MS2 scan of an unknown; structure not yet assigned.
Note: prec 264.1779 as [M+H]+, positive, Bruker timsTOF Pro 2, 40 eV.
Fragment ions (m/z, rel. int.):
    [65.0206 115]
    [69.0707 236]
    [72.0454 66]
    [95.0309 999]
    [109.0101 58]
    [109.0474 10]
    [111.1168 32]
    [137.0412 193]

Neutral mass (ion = [M+H]+): 264.1779 - 1.0073 = 263.1706 Da.
5 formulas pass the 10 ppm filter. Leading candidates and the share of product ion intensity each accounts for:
C8H21N7O3 +0.1 ppm, 90%
C16H25NS -0.6 ppm, 30%
C13H23F2NO2 +3.6 ppm, 100%
C13H26FNOS -4.9 ppm, 79%
C16H22FNO +7.9 ppm, 93%
Fragment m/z 65.0206 (C2H3F2+) is derivable from C13H23F2NO2 only; C16H22FNO lacks the atoms for it.
With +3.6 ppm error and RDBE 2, C13H23F2NO2 fits the fragments better than the alternatives.
Product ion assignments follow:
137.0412 C5H7F2O2+, loss of C8H17N
111.1168 C8H15+, loss of C5H9F2NO2
95.0309 C3H5F2O+, loss of C10H19NO
72.0454 C3H6NO+, loss of C10H18F2O
69.0707 C5H9+, loss of C8H15F2NO2
65.0206 C2H3F2+, loss of C11H21NO2
Annotated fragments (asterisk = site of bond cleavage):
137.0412 *C(=O)CCOCC(F)F
111.1168 *C1CCC(C)C(C)C1
95.0309 *COCC(F)F
72.0454 *CCC(=O)N*
This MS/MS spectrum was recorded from CC1CCC(NC(=O)CCOCC(F)F)CC1C, which has the formula C13H23F2NO2.
